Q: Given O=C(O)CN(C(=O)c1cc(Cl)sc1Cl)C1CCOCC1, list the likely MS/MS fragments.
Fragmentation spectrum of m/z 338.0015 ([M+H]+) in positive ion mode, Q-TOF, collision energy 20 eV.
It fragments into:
85.066  4 (C5H9O+)
114.092  6 (C6H12NO+)
178.913  100 (C5HCl2OS+)
207.939  5 (C6H4Cl2NOS+)
235.934  7 (C7H4Cl2NO2S+)
253.944  35 (C7H6Cl2NO3S+)
Collision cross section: 166.6
